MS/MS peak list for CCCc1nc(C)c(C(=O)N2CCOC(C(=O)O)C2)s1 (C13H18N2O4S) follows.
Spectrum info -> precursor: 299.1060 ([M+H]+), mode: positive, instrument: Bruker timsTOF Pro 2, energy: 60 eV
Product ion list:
70.0660 (8) C4H8N+
70.9959 (24)
85.0113 (19)
87.0270 (51)
112.0222 (69) C5H6NS+
113.0299 (100) C5H7NS+
126.0387 (20) C6H8NS+
140.0172 (47) C6H6NOS+
140.0532 (17) C7H10NS+
141.0612 (29) C7H11NS+
142.0690 (46) C7H12NS+
168.0481 (21) C8H10NOS+
